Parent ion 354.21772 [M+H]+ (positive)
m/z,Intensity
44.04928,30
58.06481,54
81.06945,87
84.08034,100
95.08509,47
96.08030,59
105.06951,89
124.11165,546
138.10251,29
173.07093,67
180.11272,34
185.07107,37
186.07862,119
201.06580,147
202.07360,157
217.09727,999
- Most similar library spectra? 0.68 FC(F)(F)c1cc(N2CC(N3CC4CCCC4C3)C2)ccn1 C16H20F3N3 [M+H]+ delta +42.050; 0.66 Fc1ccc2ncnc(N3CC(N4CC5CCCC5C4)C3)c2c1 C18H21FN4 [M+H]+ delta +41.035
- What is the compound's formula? C21H27N3O2
- Note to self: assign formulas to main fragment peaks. 217.09727 C12H13N2O2+; 202.07360 C11H10N2O2+; 124.11165 C8H14N+
- Substructure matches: methoxy, tertiary amine, benzene ring, pyridine, pyrrolidine
- Resolved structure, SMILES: c1(OC)cc2nccc(N3CC(N4CC5CCCC5C4)C3)c2cc1OC
- MS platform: Orbitrap ID-X
- Energy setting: NCE 60
